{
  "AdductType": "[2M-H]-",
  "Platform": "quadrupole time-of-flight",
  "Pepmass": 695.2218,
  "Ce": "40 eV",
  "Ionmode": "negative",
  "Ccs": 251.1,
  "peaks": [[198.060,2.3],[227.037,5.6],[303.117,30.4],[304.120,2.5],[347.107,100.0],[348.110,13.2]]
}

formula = C17H20N2O4S
name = 3-{[(4-methylpyridin-2-yl)methyl]sulfamoyl}-4-(propan-2-yl)benzoic acid
smiles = Cc1ccnc(CNS(=O)(=O)c2cc(C(=O)O)ccc2C(C)C)c1
